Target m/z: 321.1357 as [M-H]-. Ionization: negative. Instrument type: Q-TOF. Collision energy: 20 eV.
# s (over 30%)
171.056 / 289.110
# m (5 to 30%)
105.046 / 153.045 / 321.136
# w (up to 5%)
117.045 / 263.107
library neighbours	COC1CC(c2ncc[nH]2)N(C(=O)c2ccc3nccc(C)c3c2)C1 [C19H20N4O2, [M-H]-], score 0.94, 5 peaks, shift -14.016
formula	C18H18N4O2
groups	amide; methoxy; benzene ring; pyridine; pyrrolidine; imidazole
smiles	COC1CC(c2ncc[nH]2)N(C(=O)c2ccc3ncccc3c2)C1
